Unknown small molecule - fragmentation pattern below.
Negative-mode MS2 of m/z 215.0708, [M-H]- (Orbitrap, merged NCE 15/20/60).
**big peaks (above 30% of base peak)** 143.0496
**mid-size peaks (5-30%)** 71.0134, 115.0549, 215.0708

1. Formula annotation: C13H12O3
2. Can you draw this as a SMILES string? CC(Oc1ccc2ccccc2c1)C(=O)O
3. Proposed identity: (2S)-2-(naphthalen-2-yloxy)propanoic acid
